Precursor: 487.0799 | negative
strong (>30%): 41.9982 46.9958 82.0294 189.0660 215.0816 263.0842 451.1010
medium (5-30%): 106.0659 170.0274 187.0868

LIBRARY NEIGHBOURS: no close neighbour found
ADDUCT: [M+Cl]-
CANDIDATE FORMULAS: C12H27Cl2N6O6P (-0.4 ppm), C20H25ClN4O2S2 (-0.5 ppm), C29H16N4S (+2.1 ppm), C17H32Cl2FO4PS (-3.3 ppm), C16H18F2N10S2 (-4.5 ppm); 171 CHNOPSFCl formulas within 5 ppm
FORMULA: C20H25ClN4O2S2
DIAGNOSTIC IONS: 41.9982 = cyanate
SMILES: CCCSc1ncc(Cl)c(C(=O)NC(CCSC)C(=O)Nc2ccc(C)cc2)n1
INSTRUMENT: Orbitrap ID-X, MSn scans merged into one pseudo-MS2
COLLISION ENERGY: stepped or merged NCE 15/20/40/60
